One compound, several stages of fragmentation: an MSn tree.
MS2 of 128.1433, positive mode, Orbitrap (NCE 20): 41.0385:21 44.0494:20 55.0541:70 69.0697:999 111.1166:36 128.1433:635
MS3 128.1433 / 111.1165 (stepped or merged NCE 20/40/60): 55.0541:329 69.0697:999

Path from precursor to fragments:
C8H18N+, minus H3N gives C8H15+
Adduct: [M+H-H2O]+
Formula: C8H19NO
Class: Organic oxygen compounds > Organooxygen compounds > Alcohols and polyols
Smiles: C(C)(C)(O)CCCC(C)N
